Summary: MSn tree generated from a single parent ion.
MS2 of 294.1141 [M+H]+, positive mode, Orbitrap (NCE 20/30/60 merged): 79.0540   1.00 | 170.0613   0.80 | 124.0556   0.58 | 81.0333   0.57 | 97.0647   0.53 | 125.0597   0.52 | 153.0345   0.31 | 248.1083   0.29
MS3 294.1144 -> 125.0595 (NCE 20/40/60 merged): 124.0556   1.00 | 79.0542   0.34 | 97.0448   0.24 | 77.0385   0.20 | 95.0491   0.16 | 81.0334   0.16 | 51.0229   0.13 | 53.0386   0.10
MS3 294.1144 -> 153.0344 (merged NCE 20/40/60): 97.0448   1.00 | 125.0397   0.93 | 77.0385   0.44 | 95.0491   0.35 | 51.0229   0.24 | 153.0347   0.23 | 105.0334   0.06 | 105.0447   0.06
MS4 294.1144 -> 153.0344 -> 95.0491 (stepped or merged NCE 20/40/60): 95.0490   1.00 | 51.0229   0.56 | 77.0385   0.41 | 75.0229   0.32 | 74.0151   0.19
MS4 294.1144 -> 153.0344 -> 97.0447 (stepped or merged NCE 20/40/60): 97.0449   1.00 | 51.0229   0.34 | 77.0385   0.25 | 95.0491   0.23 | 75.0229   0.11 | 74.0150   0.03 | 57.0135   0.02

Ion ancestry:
C15H17FNO4+ -(C8H8FNO2)-> C7H9O2+
C15H17FNO4+ -(C7H11NO2)-> C8H6FO2+ -(C2O2)-> C6H6F+
- Determine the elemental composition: C15H16FNO4
- Can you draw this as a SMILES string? C1(C(=O)NC(C(=O)O)c2ccccc2F)CC2CCC1O2
